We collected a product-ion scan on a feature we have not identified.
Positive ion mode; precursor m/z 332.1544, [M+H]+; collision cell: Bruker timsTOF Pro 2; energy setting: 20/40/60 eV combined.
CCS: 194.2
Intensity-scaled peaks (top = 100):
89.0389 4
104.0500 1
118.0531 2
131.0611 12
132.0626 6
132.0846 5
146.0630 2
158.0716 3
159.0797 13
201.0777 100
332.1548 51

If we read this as [M+H]+, the neutral should be 332.1544 - 1.0073 = 331.1471 Da.
Searched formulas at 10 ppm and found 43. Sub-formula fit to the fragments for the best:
C16H21N5OS +1.3 ppm, 100%
C11H16F3N9 -2.9 ppm, 96%
C14H26N3O2PS -3.7 ppm, 98%
C16H18FN5O2 +8.1 ppm, 97%
Coverage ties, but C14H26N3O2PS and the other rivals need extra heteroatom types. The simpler C16H21N5OS is right (+1.3 ppm; RDBE 9).
MS2 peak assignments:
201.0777 C10H9N4O+, loss of C6H13NS
158.0716 C9H8N3+, loss of C7H14N2OS
132.0846 C6H14NS+, loss of C10H8N4O
131.0611 C8H7N2+, loss of C8H15N3OS
89.0389 C7H5+, loss of C9H17N5OS
Substructures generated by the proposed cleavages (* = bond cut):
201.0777 *C(=O)NCc1ccc(-n2cncn2)cc1
158.0716 *Cc1ccc(-n2cncn2)cc1
132.0846 *N1CCSC(CC)C1
89.0389 *Cc1ccc(*)cc1
Annotation: CCC1CN(C(=O)NCc2ccc(-n3cncn3)cc2)CCS1, C16H21N5OS
